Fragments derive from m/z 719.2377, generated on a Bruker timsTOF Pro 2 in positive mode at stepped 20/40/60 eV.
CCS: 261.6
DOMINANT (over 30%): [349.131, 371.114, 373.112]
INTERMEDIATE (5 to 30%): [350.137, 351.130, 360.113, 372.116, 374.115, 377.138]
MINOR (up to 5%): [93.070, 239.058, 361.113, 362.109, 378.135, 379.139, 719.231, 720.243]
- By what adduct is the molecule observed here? [2M+Na]+
- Molecular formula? C18H21ClN2O3
- Functional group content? amide, lactam, alcohol, benzene ring, piperidine, pyrrolidine, aryl chloride
- Proposed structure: O=C1C(C(=O)N2C3CCC2CC(O)C3)CCN1c1cccc(Cl)c1
